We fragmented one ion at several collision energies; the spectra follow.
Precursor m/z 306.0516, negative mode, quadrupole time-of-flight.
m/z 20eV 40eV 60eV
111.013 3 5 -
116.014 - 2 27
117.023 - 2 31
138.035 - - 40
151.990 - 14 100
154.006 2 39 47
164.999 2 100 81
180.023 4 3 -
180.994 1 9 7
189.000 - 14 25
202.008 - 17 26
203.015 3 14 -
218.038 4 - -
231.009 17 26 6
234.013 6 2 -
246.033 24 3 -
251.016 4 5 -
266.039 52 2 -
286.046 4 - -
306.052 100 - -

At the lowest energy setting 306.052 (C13H12ClF3NO2-) is the base peak; at the highest, 151.990 (C7H3ClNO-) is.
- Which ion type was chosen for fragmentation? [M-H]-
- Best-fit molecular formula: C13H13ClF3NO2
- SMILES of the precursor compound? COc1cc(Cl)ccc1CNC(=O)C1CC1C(F)(F)F
